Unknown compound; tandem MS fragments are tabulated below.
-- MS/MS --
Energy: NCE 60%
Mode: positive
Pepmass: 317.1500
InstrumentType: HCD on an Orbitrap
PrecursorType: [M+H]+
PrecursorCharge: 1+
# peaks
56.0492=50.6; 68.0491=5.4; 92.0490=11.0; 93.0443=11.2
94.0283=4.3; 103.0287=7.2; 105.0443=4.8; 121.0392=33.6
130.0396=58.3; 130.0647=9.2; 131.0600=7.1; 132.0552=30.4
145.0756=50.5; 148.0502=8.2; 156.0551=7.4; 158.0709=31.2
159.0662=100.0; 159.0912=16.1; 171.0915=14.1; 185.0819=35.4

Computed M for [M+H]+: 317.1500 - 1.0073 = 316.1427
Within 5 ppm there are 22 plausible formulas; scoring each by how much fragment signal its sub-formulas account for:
C10H20N8O2S -0.9 ppm, 50%
C17H20N2O4 +1.3 ppm, 45%
C18H16N6 -2.9 ppm, 91%
C11H21N6O3P +4.6 ppm, 50%
Going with C18H16N6 here - most fragments fit it, -2.9 ppm off, RDBE 14.
Product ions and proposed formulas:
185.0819 C10H9N4+, loss of C8H8N2
159.0662 C8H7N4+, loss of C10H10N2
158.0709 C9H8N3+, loss of C9H9N3
145.0756 C9H9N2+, loss of C9H8N4
132.0552 C7H6N3+, loss of C11H11N3
130.0396 C7H4N3+, loss of C11H13N3
56.0492 C3H6N+, loss of C15H11N5
Which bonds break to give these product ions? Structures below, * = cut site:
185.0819 *C1CN(c2ncnc3ncccc23)C1
145.0756 *C(*)n1c(C)nc2ccccc21
132.0552 *c1ncnc2ncccc12
130.0396 *c1ncnc2ncccc12
Record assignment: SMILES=Cc1nc2ccccc2n1C1CN(c2ncnc3ncccc23)C1; formula=C18H16N6
